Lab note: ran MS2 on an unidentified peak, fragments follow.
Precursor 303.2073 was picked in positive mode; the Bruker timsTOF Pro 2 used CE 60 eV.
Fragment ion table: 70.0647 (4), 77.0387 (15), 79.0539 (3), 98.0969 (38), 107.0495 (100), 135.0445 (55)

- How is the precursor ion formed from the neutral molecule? [M+H]+
- MolecularFormula: C18H26N2O2
- Translate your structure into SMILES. O=C(O)c1ccc(CN2CCC(CN3CCCCC3)C2)cc1
- Which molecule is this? 4-({3-[(piperidin-1-yl)methyl]pyrrolidin-1-yl}methyl)benzoic acid
